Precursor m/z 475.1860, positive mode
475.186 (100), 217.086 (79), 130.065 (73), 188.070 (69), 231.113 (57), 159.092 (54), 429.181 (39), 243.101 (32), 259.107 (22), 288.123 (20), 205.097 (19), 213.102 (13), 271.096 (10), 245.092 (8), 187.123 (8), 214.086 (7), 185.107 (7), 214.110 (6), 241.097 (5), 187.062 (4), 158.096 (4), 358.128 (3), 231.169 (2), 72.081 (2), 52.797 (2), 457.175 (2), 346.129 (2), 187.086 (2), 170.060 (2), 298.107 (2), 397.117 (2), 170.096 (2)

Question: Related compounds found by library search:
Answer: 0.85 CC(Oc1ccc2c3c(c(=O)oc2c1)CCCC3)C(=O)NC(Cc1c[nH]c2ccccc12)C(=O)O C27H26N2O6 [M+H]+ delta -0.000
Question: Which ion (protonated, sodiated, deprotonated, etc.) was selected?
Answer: [M+H]+
Question: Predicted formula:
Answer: C27H26N2O6
Question: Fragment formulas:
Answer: 231.113 C13H15N2O2+, 217.086 C13H13O3+, 188.070 C11H10NO2+, 159.092 C10H11N2+, 130.065 C9H8N+
Question: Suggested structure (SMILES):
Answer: O=C(NC(Cc1c[nH]c2ccccc12)C(=O)O)C(C)Oc1cc(C)cc2oc(=O)c3c(c12)CCC3
Question: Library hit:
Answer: EiM07-17202
Question: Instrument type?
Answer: Orbitrap ID-X
Question: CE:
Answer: NCE 20%
